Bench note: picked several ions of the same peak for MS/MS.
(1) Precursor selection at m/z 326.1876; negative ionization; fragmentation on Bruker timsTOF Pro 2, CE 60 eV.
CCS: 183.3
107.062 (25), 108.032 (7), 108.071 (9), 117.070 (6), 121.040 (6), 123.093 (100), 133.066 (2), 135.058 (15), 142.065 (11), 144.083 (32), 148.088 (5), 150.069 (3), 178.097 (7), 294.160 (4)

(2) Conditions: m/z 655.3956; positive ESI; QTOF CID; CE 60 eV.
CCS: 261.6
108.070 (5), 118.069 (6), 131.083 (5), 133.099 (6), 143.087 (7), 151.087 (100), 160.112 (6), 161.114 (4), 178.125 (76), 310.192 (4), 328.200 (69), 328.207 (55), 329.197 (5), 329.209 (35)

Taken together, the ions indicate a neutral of 327.1949 from 326.1876 as [M-H]-; 327.1942 from 655.3956 as [2M+H]+.
FORMULA	C19H25N3O2
FRAGMENTS	from the [2M+H]+ precursor, 178.125 C11H16NO+; 151.087 C8H11N2O+; 143.087 C11H11+; 108.070 C6H8N2+
SMILES	CC(C)(C)c1n[nH]cc1C(=O)N1CCC(CO)(c2ccccc2)C1
NAME	[1-(3-tert-butyl-1H-pyrazole-4-carbonyl)-3-phenylpyrrolidin-3-yl]methanol
